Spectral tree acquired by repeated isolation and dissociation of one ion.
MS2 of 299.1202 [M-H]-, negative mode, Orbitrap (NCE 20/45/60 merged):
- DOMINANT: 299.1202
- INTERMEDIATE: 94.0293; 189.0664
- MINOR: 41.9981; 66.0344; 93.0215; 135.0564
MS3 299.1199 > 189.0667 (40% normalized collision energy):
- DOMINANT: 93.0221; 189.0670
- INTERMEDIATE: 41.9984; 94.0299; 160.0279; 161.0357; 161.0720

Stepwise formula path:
C17H16FN2O2- -(C7H7F)-> C10H9N2O2-
Proposed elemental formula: C17H17FN2O2. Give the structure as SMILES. O=C(c1cc[nH]c(=O)c1)N1CCC(Cc2ccc(F)cc2)C1.
